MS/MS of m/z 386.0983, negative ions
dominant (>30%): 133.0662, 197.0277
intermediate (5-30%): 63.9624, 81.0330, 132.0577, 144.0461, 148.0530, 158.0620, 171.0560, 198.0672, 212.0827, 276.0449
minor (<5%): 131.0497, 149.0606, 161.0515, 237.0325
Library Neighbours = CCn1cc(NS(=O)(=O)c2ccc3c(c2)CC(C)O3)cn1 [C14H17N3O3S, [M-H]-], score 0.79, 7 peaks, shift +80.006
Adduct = [M-H]-
Formula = C19H18FN3O3S
Groups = sulfonamide, benzene ring, pyrazole, aryl fluoride
Smiles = CC1Cc2cc(S(=O)(=O)Nc3ccnn3Cc3ccc(F)cc3)ccc2O1
Name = N-{1-[(4-fluorophenyl)methyl]-1H-pyrazol-5-yl}-2-methyl-2,3-dihydro-1-benzofuran-5-sulfonamide
Instrument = Bruker timsTOF Pro 2
Collision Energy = 60 eV
Ccs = 186.2
